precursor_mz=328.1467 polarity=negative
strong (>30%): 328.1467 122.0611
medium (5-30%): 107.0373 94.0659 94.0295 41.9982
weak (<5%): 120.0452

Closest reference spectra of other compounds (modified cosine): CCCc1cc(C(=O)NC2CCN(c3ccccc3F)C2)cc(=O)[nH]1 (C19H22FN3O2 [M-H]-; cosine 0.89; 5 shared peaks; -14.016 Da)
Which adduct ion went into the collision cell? [M-H]-
Which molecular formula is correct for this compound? C18H20FN3O2
Structure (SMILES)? O=C(NC1CCN(c2ccccc2F)C1)c1cc(CC)[nH]c(=O)c1
Instrument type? Orbitrap ID-X
Collision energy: stepped or merged NCE 20/45/60
